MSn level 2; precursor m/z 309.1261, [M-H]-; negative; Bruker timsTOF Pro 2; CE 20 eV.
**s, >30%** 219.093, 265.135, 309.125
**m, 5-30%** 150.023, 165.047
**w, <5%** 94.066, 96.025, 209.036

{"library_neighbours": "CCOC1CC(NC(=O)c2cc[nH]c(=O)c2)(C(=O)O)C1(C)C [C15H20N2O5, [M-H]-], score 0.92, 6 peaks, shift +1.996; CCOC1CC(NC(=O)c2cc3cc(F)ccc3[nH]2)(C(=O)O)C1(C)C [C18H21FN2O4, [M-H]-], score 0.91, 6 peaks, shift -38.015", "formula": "C15H19FN2O4", "precursor_ion": "C15H18FN2O4-", "fragments": "265.135 C14H18FN2O2-; 219.093 C12H12FN2O-; 165.047 C8H6FN2O-; 150.023 C7H3FN2O-", "groups": "carboxylic acid; amide; pyridine; aryl fluoride", "name": "3-ethoxy-1-(5-fluoropyridine-2-amido)-2,2-dimethylcyclobutane-1-carboxylic acid", "smiles": "CCOC1CC(NC(=O)c2ccc(F)cn2)(C(=O)O)C1(C)C"}
